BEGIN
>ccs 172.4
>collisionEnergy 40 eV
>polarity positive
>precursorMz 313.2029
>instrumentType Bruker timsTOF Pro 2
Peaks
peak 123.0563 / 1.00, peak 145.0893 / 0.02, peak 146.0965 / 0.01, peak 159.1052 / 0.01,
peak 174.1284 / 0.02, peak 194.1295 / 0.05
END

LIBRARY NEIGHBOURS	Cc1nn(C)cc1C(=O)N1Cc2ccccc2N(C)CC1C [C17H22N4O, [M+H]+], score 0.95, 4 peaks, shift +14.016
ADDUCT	[M+H]+
CANDIDATE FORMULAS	C15H25FN4O2 (-1.7 ppm), C18H24N4O (+2.0 ppm), C12H26F2N4O3 (-5.4 ppm), C12H29ClN4O3 (+9.0 ppm); 20 CHNOPSFCl formulas within 10 ppm
FORMULA	C18H24N4O
FRAGMENTS	194.1295 C10H16N3O+, 123.0563 C6H7N2O+
RDBE	9
GROUPS	amide; aniline nitrogen; benzene ring; pyrazole
SMILES	CCC1CN(C)c2ccccc2CN1C(=O)c1cn(C)nc1C
